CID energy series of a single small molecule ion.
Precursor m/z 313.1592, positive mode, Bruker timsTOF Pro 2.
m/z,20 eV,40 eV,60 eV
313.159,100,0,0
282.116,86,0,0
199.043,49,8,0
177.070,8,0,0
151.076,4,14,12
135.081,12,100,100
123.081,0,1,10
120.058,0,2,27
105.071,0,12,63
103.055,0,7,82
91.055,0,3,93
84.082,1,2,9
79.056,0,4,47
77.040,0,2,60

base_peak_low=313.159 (C15H25N2O3S+); base_peak_high=135.081 (C9H11O+)
adduct: [M+H]+
fragments: 282.116 C14H20NO3S+, 199.043 C9H11O3S+, 135.081 C9H11O+, 123.081 C8H11O+, 120.058 C8H8O+, 105.071 C8H9+, 103.055 C8H7+, 91.055 C7H7+
formula: C15H24N2O3S
smiles: CNC1CCCN(S(=O)(=O)c2c(C)cc(OC)cc2C)C1
